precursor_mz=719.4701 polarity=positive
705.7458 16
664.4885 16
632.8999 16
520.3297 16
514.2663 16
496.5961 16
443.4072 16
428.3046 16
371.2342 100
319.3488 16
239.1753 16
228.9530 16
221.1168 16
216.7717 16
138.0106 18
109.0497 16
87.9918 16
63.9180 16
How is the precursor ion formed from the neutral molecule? [2M+Na]+. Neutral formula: C20H32N2O3. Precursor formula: C40H64N4NaO6+. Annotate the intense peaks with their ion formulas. 239.1753 C13H23N2O2+; 221.1168 C13H17O3+; 87.9918 C4HNaO+. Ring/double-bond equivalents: 6. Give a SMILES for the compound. COc1ccccc1CC(C)(CO)NCC(=O)N1C(C)CCCC1C. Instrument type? Bruker timsTOF Pro 2. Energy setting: 60 eV. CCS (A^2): 269.6.
